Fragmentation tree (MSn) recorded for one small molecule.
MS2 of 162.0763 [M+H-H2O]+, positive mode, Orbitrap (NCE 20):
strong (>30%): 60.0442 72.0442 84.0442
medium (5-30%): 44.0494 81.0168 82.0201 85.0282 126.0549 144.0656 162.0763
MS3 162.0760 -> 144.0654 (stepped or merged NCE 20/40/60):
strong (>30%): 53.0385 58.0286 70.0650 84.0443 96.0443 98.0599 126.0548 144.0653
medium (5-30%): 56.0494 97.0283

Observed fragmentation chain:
C6H12NO4+ -(H2O)-> C6H10NO3+
What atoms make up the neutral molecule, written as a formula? C6H13NO5. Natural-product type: Carbohydrates; Aminosugars and aminoglycosides. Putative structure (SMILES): C(O)C1OC(O)C(N)C(O)C1O. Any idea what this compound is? 2-Amino-2-Deoxy-D-Glucopyranose. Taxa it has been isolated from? Escherichia coli.
